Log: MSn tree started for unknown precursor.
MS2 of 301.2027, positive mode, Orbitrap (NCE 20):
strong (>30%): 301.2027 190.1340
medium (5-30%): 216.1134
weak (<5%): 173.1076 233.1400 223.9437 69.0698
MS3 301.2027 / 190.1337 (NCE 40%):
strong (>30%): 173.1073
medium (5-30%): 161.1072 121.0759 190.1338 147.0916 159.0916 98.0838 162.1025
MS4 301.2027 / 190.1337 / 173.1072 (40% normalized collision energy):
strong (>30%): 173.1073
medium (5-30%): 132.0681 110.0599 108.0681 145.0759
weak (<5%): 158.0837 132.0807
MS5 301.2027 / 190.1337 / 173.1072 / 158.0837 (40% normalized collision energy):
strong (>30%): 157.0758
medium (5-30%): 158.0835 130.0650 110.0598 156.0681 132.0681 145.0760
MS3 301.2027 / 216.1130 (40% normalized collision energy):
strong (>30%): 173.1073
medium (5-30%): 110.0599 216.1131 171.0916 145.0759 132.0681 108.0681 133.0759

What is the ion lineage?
C17H25N4O+, minus C6H9NO gives C11H16N3+, minus H3N gives C11H13N2+, minus CH3 gives C10H10N2+
C17H25N4O+, minus C5H11N gives C12H14N3O+
1. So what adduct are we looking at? [M+H]+
2. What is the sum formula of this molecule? C17H24N4O
3. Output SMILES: CC(NC(=O)N1Cc2cccnc2N2CCCC2C1)C1CC1
